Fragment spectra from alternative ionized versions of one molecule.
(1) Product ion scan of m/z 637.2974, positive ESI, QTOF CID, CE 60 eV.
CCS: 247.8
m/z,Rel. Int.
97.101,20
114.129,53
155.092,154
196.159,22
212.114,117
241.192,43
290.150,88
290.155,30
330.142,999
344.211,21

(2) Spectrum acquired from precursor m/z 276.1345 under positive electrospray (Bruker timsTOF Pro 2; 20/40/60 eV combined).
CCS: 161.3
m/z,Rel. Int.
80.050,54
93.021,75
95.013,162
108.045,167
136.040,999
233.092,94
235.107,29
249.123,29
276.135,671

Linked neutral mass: 307.1541 from 637.2974 as [2M+Na]+, 307.1534 from 276.1345 as [M+H-CH3OH]+
Predicted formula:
C15H21N3O4
Major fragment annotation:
from the [M+H-CH3OH]+ precursor, 233.092 C12H13N2O3+; 136.040 C7H6NO2+; 108.045 C6H6NO+; 95.013 C5H3O2+; 93.021 C5H3NO+
Which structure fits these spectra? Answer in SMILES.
CNC(=O)C1(COC)CCCN1C(=O)c1ccc(OC)nc1
